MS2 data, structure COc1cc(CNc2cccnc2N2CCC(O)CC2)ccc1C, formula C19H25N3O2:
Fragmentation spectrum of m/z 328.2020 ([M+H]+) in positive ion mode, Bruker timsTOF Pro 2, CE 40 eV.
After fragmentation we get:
# +++ >30%
135.081 [C9H11O+]
# ++ 5-30%
105.070 [C8H9+]; 120.057 [C6H6N3+]
# + <5%
77.039 [C6H5+]; 79.055 [C6H7+]; 91.055 [C7H7+]; 103.055 [C8H7+]; 121.075 [C7H9N2+]; 148.088 [C8H10N3+]
Collision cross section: 186.2
